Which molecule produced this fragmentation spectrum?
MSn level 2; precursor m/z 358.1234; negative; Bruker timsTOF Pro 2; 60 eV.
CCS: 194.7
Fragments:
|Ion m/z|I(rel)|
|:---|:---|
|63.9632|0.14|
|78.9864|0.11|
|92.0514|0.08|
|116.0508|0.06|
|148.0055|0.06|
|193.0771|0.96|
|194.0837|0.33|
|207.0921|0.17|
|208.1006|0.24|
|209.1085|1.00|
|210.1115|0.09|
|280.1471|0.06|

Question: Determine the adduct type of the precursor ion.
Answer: [M-H]-
Question: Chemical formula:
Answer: C18H21N3O3S
Question: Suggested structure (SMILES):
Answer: CN(CC(=O)Nc1ccc(N2CCc3ccccc32)cc1)S(C)(=O)=O
